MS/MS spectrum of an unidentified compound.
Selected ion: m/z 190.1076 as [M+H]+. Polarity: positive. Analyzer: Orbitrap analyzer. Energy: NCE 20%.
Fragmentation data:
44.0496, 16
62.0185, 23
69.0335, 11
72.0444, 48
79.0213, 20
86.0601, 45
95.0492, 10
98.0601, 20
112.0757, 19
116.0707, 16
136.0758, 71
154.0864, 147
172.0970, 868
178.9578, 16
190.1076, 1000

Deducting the [M+H]+ adduct from the precursor gives 190.1076 - 1.0073 = 189.1003 Da.
Only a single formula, C8H15NO4, lies within 5 ppm of the measured mass (+1.1 ppm, RDBE 2).
Working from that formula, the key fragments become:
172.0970 C8H14NO3+, loss of water (H2O)
154.0864 C8H12NO2+, loss of two waters (H4O2)
136.0758 C8H10NO+, loss of H6O3
86.0601 C4H8NO+, loss of C4H8O3
72.0444 C3H6NO+, loss of C5H10O3
Substructure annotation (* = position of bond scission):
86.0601 *C1C(O)CCN1*
Confirmed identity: castanospermine, C8H15NO4, OC1CN2CCC(O)C2C(O)C1O
Chemical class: Indolizidines
